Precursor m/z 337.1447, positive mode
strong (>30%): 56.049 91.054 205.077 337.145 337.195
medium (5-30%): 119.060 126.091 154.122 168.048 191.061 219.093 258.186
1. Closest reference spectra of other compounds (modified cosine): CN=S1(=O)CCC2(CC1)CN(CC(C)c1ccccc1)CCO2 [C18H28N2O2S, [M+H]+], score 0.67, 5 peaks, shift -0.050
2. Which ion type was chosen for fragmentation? [M+H]+
3. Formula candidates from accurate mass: C10H23ClF2N4O4 (-0.5 ppm), C8H19F3N6O5 (+1.6 ppm), C11H21FN6O3S (-1.7 ppm), C19H17FN4O (-3.6 ppm), C13H25ClN4O2S (-3.7 ppm); 30 CHNOPSFCl formulas within 5 ppm
4. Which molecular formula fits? C19H17FN4O
5. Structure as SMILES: Fc1cccc2oc(N3CCCCC3c3nc4ccccc4[nH]3)nc12
6. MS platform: Orbitrap ID-X
7. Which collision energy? NCE 20/30/60 merged
